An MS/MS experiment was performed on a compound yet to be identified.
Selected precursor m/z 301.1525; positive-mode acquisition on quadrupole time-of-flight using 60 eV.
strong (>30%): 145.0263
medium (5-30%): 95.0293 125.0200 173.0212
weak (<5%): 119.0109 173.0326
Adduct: [M+H]+
Formula: C15H19F3N2O
Smiles: CC(N)C1CCN(C(=O)c2ccc(F)c(C(F)F)c2)CC1
